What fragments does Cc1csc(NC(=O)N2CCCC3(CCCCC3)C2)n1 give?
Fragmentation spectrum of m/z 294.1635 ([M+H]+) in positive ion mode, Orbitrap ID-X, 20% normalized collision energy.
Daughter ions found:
# strong
154.1589 [C10H20N+]	294.1635 [C15H24N3OS+]
# medium
141.0116 [C5H5N2OS+]	180.1383 [C11H18NO+]
